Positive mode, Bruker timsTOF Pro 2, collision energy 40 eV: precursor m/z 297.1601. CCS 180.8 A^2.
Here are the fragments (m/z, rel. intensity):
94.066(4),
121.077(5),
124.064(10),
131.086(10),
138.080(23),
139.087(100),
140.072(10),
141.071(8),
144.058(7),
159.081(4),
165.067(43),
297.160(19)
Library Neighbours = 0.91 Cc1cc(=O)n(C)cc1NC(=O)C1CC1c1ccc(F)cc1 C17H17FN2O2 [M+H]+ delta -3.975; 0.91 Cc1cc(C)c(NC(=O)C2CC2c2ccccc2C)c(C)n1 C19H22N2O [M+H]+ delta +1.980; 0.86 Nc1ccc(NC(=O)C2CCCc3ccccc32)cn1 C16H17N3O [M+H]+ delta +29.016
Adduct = [M+H]+
Candidate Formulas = C18H20N2O2 (+1.2 ppm), C13H23F3N2S (-2.0 ppm), C8H21FN8OS (-5.0 ppm), C16H19F3N2 (+9.4 ppm); 24 CHNOPSFCl formulas within 10 ppm
Formula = C18H20N2O2
Fragments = 165.067 C8H9N2O2+; 144.058 C10H8O+; 141.071 C11H9+; 139.087 C7H11N2O+; 138.080 C7H10N2O+; 131.086 C10H11+; 124.064 C6H8N2O+; 121.077 C7H9N2+
Smiles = Cc1cc(=O)n(C)cc1NC(=O)C1CC1c1ccccc1C
